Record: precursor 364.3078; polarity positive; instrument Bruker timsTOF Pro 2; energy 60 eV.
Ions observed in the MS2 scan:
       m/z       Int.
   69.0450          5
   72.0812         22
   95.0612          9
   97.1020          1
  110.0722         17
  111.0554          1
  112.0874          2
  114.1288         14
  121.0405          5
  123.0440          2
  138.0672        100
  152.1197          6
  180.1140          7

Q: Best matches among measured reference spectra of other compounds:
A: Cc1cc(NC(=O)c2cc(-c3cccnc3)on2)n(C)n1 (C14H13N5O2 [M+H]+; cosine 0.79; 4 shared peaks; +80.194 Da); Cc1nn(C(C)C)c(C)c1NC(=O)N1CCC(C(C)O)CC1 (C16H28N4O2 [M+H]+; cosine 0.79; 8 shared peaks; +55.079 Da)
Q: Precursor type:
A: [M+H]+
Q: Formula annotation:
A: C20H37N5O
Q: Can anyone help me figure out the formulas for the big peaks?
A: 138.0672 C6H8N3O+; 110.0722 C5H8N3+; 72.0812 C4H10N+
Q: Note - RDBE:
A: 5
Q: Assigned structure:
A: C1CC(CC)CN(C(C)(C)CNC(=O)Nc2c(C)nn(C(C)C)c2C)C1
Q: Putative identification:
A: 3-[3,5-dimethyl-1-(propan-2-yl)-1H-pyrazol-4-yl]-1-[2-(3-ethylpiperidin-1-yl)-2-methylpropyl]urea
